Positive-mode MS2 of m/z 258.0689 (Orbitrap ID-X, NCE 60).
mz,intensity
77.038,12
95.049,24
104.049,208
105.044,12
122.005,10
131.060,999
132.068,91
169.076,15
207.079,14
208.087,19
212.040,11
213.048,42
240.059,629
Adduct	[M+H]+
Neutral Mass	257.0623
Precursor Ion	C13H12N3OS+
Fragments	240.059 C13H10N3S+, 132.068 C8H8N2+, 131.060 C8H7N2+
Neutral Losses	H2O (water) to 240.059
Formula	C13H11N3OS
Rdbe	10
Groups	benzene ring, thiophene, imidazole
Name	(1Z)-2-(1H-benzimidazol-2-yl)-1-thien-2-ylethanone oxime
Smiles	ON=C(Cc1nc2ccccc2[nH]1)c1cccs1
